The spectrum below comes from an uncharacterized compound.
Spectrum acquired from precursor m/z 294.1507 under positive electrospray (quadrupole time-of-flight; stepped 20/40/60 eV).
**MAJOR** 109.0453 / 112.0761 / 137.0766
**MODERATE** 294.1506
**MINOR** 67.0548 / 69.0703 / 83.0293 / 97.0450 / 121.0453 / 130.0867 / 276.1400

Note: [M+H]+ assumed; M = 294.1507 - 1.0073 = 293.1434 Da.
Q: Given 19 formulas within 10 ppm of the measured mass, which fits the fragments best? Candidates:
C16H20FNO3 +2.4 ppm, 100%
C10H21FN5O2P +5.9 ppm, 100%
C9H17F2N7O2 +7.7 ppm, 99%
C11H18F3N5O -10.0 ppm, 98%
Tie-break: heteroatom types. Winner C16H20FNO3 (+2.4 ppm, RDBE 7); runner-up C10H21FN5O2P needs more element kinds.
Assign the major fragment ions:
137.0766 C9H10F+, loss of C7H11NO3
130.0867 C6H12NO2+, loss of C10H9FO
112.0761 C6H10NO+, loss of C10H11FO2
109.0453 C7H6F+, loss of C9H15NO3; fluorobenzyl
Rough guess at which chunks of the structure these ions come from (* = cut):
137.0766 *C(C)(C)c1cccc(F)c1
130.0867 *NC1CCC(C(=O)O)C1
This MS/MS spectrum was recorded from C(C)(C)(C(=O)NC1CCC(C(=O)O)C1)c1cccc(F)c1, which has the formula C16H20FNO3.
Stereochemistry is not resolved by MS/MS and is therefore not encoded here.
